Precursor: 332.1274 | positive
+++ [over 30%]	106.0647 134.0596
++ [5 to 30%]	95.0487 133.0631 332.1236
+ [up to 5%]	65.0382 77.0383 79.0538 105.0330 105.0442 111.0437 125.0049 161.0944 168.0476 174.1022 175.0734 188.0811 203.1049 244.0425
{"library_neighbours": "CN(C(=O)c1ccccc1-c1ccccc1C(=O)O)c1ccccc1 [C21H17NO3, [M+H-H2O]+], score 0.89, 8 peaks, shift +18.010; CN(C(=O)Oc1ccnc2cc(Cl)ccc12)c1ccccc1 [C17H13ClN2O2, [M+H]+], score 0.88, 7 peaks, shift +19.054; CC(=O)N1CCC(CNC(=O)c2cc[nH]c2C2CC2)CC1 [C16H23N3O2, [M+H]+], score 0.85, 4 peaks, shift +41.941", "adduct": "[M+H]+", "formula": "C21H17NO3", "fragments": "134.0596 C8H8NO+, 106.0647 C7H8N+, 95.0487 C6H7O+, 79.0538 C6H7+", "groups": "ketone; carbamate; benzene ring", "smiles": "CN(C(=O)Oc1ccc(C(=O)c2ccccc2)cc1)c1ccccc1", "name": "4-benzoylphenyl methyl(phenyl)carbamate", "instrument": "Orbitrap ID-X", "collision_energy": "merged NCE 20/30/60"}
